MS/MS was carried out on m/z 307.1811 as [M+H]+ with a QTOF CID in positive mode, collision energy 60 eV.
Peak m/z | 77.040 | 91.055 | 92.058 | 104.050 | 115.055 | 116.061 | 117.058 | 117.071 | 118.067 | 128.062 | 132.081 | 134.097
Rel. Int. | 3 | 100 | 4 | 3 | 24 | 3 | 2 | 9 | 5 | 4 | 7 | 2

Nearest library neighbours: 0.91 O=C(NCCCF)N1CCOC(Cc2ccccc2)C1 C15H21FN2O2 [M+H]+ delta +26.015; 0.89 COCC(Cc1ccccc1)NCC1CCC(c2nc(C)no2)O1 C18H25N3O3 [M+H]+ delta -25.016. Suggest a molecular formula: C20H22N2O. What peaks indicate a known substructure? 91.055 = benzyl/tropylium; 77.040 = phenyl. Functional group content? urea; benzene ring. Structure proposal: CC1CN(C(=O)NC2(c3ccccc3)CC2)C1c1ccccc1.
